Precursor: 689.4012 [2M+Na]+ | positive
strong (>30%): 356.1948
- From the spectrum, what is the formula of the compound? C18H27N3O3
- Which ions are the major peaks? 356.1948 C18H27N3NaO3+
- Instrument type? Bruker timsTOF Pro 2
- Collision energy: 40 eV
- CCS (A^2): 249.8
